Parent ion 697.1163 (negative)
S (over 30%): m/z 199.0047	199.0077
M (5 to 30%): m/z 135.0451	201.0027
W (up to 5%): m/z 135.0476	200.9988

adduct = [2M-H]-
formula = C16H15NO6S
smiles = O=C(O)C(NS(=O)(=O)c1ccc2c(c1)OCCO2)c1ccccc1
instrument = Bruker timsTOF Pro 2
collision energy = 60 eV
ccs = 237.5
